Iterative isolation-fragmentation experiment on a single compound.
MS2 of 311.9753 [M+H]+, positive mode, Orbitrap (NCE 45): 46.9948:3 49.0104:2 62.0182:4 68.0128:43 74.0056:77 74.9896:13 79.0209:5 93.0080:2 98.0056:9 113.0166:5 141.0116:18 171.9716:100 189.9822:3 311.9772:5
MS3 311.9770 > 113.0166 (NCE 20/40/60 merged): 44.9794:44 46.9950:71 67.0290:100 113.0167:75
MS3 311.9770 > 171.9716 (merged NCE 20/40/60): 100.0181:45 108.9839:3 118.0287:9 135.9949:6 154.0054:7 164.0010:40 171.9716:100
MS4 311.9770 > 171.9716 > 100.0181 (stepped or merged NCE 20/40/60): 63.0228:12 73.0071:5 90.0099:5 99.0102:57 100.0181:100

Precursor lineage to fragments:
C12H8Cl2N3OS+ -(C8H3Cl2NO)-> C4H5N2S+
What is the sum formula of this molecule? C12H7Cl2N3OS
Resolved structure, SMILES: CSc1nc(-c2ccc(Cl)cc2Cl)[nH]c(=O)c1C#N
